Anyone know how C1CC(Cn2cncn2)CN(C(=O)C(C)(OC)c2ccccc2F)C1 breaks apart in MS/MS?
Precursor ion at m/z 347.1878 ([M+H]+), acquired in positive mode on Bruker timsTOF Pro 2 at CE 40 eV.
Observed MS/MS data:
abundant, above 30% of base peak: m/z 121.046 [C8H6F+]
less abundant, 5-30%: m/z 101.039; 149.041 [C9H6FO+]; 218.135 [C14H17FN+]; 246.129 [C15H17FNO+]; 287.167 [C16H20FN4+]
low abundance, below 5%: m/z 153.072 [C9H10FO+]; 190.067 [C11H9FNO+]
Collision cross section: 177.1
